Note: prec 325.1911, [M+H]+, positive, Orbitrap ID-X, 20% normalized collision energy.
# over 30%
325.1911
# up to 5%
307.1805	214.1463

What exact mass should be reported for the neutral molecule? 324.1838. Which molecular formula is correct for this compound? C20H24N2O2. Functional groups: amide, aniline nitrogen, benzene ring, piperidine. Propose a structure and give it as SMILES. CC1CCN(c2ccccc2NC(=O)COc2ccccc2)CC1. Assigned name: N-[2-(4-methylpiperidin-1-yl)phenyl]-2-phenoxyacetamide.
